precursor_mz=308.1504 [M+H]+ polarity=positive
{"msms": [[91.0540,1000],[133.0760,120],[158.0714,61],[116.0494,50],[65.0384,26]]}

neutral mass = 307.1433
candidate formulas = C17H17N5O (-0.6 ppm), C16H21NO5 (+3.7 ppm), C14H18FN5O2 (-4.3 ppm), C14H23F2NO2S (+4.5 ppm); 12 CHNOPSFCl formulas within 5 ppm
formula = C17H17N5O
fragments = 158.0714 C9H8N3+; 91.0540 C7H7+
diagnostic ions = 91.0540 = benzyl/tropylium
groups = alcohol; benzene ring
smiles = Nc1nc(NCc2ccccc2)nc(-c2ccccc2CO)n1
name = Ogerin
instrument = Orbitrap ID-X
collision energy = NCE 60
